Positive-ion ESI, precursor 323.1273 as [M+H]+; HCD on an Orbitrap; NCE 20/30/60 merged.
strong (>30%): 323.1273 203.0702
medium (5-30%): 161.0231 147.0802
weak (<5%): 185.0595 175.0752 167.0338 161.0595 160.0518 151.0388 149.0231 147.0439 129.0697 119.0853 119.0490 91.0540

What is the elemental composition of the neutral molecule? C20H18O4
Structurally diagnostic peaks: 147.0439 = coumaroyl acylium, 91.0540 = benzyl/tropylium
What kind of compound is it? Phenylpropanoids and polyketides > Linear 1,3-diarylpropanoids
Natural-product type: Shikimates and Phenylpropanoids / Flavonoids / Chalcones
Notes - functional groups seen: ketone; phenol; benzene ring
Elucidated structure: CC1(C)C=Cc2c(ccc(C(=O)C=Cc3ccc(O)cc3)c2O)O1
Identify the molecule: Isobavachromene
Which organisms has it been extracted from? Dorstenia poinsettifolia, Dorstenia barteri, Dorstenia mannii, Ulex parviflorus, among others
